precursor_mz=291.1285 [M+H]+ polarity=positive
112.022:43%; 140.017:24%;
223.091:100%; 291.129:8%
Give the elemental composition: C14H18N4OS. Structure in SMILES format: CCc1ncc(C(=O)N2CCCC2Cn2cccn2)s1. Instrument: Bruker timsTOF Pro 2. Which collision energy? 20/40/60 eV combined.
